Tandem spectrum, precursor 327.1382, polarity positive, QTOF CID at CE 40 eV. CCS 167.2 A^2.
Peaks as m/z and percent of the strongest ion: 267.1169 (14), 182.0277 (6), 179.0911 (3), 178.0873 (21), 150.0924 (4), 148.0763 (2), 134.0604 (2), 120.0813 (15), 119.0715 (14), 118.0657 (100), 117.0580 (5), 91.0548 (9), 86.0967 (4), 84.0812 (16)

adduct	[M+H]+
formula	C15H22N2O4S
smiles	O(C)C(=O)CNc1ccc(C)c(S(=O)(=O)N2CCCCC2)c1
